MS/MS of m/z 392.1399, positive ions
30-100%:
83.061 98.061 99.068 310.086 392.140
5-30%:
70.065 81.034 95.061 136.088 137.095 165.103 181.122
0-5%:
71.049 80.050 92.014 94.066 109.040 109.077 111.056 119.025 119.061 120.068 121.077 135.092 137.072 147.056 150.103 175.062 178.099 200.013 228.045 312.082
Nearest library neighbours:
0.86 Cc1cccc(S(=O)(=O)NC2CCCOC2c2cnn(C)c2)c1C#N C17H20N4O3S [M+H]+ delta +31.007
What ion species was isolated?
[M+H]+
Provide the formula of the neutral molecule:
C17H21N5O4S
Main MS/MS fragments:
310.086 C13H16N3O4S+; 165.103 C9H13N2O+; 136.088 C7H10N3+; 98.061 C5H8NO+; 95.061 C5H7N2+; 83.061 C4H7N2+; 81.034 C5H5O+; 70.065 C4H8N+
Top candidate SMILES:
CCc1noc2ncc(S(=O)(=O)NC3CCCOC3c3cnn(C)c3)cc12
State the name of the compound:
3-ethyl-N-[(2R,3S)-2-(1-methyl-1H-pyrazol-4-yl)oxan-3-yl]-[1,2]oxazolo[5,4-b]pyridine-5-sulfonamide
Instrument:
Bruker timsTOF Pro 2
CE:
20/40/60 eV combined
CCS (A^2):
194.4
